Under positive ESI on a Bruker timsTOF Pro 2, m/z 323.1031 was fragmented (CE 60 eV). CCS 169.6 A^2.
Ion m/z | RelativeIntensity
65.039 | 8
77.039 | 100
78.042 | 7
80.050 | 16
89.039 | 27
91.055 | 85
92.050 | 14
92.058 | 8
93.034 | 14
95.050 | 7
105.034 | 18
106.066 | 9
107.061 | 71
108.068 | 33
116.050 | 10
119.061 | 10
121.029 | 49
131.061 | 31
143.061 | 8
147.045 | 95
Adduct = [M+H]+
Formula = C18H14N2O4
Smiles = CC(=O)Nc1ccc(NC(=O)c2cc(=O)c3ccccc3o2)cc1
